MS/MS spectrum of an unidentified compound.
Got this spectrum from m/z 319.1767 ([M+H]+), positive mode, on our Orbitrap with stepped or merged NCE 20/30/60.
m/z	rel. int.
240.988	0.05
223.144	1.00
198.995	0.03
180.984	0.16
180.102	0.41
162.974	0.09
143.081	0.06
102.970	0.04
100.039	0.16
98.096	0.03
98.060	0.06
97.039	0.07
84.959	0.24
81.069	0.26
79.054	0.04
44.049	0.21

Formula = C16H22N4O3
Smiles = CN1CC(C(=O)NC2CCC(Oc3ncccn3)CC2)CC1=O
